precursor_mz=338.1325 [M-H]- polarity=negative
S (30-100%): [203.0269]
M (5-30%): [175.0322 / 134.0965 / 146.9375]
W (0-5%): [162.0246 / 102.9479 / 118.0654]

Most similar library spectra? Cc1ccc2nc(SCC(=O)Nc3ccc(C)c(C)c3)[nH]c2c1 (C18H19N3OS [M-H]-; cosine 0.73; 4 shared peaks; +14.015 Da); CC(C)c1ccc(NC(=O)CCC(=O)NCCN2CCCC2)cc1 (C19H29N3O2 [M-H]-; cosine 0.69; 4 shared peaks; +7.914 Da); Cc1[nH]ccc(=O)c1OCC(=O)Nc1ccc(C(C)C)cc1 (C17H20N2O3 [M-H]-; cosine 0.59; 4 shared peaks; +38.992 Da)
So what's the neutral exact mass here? 339.1405
Possible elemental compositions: C13H24Cl2FN5 (+1.5 ppm), C11H22F5N3OS (-1.8 ppm), C19H21N3OS (-2.2 ppm), C21H22ClNO (+2.3 ppm), C14H24F2NO4P (-3.9 ppm); 27 CHNOPSFCl formulas within 5 ppm
Anyone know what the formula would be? C19H21N3OS
Label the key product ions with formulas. 203.0269 C10H7N2OS-; 175.0322 C9H7N2S-; 162.0246 C8H6N2S-; 134.0965 C9H12N-
DBE: 11
Top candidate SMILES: Cc1cccc2[nH]c(SCC(=O)N(c3ccccc3)C(C)C)nc12
Which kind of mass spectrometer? Orbitrap ID-X
CE: 30% (normalized)
